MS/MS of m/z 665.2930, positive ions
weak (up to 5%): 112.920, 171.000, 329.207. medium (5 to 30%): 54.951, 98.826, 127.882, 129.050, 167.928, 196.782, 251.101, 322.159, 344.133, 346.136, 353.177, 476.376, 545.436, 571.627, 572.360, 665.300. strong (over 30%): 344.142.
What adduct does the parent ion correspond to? [2M+Na]+
Q: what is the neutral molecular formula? C16H23N3O2S
Anyone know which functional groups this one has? lactam, thioether
Tentative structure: C1(=O)CCCN1Cc1nnc(SCC2(CC=C)CCCC2)o1
MS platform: Bruker timsTOF Pro 2
Which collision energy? 20 eV
Collision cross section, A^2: 240.2
